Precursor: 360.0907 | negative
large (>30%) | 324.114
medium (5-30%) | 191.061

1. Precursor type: [M+Cl]-
2. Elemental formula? C21H15N3O
3. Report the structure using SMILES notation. c1(C)ccccc1NC(=O)c1cc(C#N)c2c3ccccc3ccn12
4. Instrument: Orbitrap ID-X
5. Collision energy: NCE 20
